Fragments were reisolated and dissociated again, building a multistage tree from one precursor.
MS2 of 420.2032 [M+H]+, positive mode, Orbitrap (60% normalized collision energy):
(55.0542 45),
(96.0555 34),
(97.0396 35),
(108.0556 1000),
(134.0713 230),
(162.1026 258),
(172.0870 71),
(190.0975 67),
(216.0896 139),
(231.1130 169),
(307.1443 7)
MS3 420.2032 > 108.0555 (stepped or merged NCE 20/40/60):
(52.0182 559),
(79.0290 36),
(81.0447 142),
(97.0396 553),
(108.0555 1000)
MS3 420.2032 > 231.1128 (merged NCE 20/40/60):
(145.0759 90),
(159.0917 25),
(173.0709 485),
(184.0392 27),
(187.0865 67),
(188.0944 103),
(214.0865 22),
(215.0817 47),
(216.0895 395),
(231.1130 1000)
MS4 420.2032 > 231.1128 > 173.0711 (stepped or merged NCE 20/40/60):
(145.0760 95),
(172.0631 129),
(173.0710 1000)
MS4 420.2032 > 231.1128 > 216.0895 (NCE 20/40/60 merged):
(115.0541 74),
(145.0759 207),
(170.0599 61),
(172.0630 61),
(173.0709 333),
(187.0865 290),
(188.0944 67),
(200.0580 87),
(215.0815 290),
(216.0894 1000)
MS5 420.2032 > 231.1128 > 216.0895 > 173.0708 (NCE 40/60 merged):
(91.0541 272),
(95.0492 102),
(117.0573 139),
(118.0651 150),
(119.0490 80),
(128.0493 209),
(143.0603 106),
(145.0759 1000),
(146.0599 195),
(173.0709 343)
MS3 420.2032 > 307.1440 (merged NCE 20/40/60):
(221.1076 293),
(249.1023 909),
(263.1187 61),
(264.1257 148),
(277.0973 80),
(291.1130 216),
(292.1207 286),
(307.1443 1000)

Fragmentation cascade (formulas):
C23H26N5O3+ -(C18H20N2O3)-> C5H6N3+
C23H26N5O3+ -(C10H11N3O)-> C13H15N2O2+ -(C3H6O)-> C10H9N2O+
C23H26N5O3+ -(C10H11N3O)-> C13H15N2O2+ -(CH3)-> C12H12N2O2+ -(C2H3O)-> C10H9N2O+
C23H26N5O3+ -(C4H7N3O)-> C19H19N2O2+
Which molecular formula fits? C23H25N5O3
Output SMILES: COc1cc(OC)cc(-c2cccc(NC(=O)C3CCN(c4cnccn4)CC3)n2)c1
